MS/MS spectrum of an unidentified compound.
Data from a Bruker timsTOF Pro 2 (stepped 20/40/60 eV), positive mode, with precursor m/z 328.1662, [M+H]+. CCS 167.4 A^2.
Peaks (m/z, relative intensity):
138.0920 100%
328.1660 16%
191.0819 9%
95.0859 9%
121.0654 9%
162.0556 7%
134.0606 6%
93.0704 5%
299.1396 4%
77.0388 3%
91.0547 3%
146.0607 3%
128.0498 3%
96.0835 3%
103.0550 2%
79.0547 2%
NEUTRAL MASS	327.1583
PRECURSOR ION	C18H22N3O3+
FRAGMENTS	191.0819 C10H11N2O2+, 162.0556 C9H8NO2+, 138.0920 C8H12NO+, 121.0654 C8H9O+, 95.0859 C7H11+
DIAGNOSTIC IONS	91.0547 = benzyl/tropylium, 77.0388 = phenyl
FORMULA	C18H21N3O3
RDBE	10
GROUPS	amide, lactam, benzene ring
SMILES	O=C1CC2(NC(=O)C3CNC(=O)c4ccccc43)CCCCC2N1
NAME	rac-N-[(3aR,7aS)-2-oxo-octahydro-1H-indol-3a-yl]-1-oxo-1,2,3,4-tetrahydroisoquinoline-4-carboxamide
